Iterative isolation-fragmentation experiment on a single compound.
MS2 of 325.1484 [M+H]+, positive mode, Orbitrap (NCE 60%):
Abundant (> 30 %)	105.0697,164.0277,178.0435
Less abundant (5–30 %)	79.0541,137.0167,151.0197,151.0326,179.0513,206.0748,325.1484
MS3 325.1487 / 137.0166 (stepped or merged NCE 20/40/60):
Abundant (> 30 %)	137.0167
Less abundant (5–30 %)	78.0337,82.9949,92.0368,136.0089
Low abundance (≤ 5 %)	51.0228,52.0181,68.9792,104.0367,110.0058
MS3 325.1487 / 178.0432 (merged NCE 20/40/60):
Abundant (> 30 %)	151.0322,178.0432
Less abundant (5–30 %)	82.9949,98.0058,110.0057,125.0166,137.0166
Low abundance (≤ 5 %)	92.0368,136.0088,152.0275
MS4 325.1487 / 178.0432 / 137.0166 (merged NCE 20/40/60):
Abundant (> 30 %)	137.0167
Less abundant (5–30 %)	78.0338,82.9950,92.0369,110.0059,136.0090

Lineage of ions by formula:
C18H21N4S+, minus C12H16N2 gives C6H5N2S+
C18H21N4S+, minus C10H13N gives C8H8N3S+, minus C2H3N gives C6H5N2S+
Question: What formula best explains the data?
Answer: C18H20N4S
Question: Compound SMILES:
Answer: c1ccc(CCN2CCN(c3nc4cnccc4s3)CC2)cc1
